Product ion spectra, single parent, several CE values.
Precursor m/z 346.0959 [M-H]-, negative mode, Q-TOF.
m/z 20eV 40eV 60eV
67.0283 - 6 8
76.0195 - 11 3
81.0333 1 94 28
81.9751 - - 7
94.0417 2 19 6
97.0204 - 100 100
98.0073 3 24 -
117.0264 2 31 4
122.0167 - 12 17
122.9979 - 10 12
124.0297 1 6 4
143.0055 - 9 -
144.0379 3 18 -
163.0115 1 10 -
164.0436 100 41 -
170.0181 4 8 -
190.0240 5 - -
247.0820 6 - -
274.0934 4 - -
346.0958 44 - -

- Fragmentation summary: 164.0436 C5H5F3N3-; 144.0379 C5H4F2N3-; 98.0073 C4H4NS-
- What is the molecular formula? C13H16F3N5OS
- Proposed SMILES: FC(F)(F)Cn1cc(NC(=O)NC(C)(C)c2ncc(C)s2)cn1
